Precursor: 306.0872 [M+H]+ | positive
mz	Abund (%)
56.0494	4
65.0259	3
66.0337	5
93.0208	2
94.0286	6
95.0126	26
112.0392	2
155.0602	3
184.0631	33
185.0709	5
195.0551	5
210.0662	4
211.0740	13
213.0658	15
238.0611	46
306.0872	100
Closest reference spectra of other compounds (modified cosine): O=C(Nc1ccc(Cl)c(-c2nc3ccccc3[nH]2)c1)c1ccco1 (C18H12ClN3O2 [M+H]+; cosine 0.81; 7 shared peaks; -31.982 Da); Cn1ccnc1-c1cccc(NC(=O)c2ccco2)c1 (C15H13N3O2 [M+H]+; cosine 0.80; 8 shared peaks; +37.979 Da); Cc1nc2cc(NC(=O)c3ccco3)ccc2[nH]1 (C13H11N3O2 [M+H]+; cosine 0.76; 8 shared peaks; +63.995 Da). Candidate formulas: C17H11N3O3 (-0.4 ppm), C13H15F3NO2P (+2.2 ppm), C7H17F2N5O2S2 (+2.5 ppm); 27 CHNOPSFCl formulas within 5 ppm. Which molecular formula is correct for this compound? C17H11N3O3. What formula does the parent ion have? C17H12N3O3+. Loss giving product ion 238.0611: C4H4O. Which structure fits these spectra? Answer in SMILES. O=C(Nc1cccc(-c2nc3ncccc3o2)c1)c1ccco1. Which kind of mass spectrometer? Orbitrap ID-X, MSn scans merged into one pseudo-MS2. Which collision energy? merged NCE 20/40/60.
